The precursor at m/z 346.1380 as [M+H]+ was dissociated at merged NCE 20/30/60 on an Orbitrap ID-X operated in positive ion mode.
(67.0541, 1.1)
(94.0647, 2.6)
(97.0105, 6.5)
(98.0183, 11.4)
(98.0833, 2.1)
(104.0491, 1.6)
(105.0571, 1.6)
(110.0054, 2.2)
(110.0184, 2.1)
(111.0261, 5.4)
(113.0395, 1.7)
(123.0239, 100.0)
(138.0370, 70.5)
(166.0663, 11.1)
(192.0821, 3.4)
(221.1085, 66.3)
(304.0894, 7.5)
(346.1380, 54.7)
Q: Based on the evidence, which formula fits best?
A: C18H20FN3OS
Q: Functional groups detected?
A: amide, tertiary amine, benzene ring, piperazine, thiazole, aryl fluoride
Q: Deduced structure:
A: O=C(c1ccc(F)cc1)N1CCN(Cc2nc(C3CC3)cs2)CC1
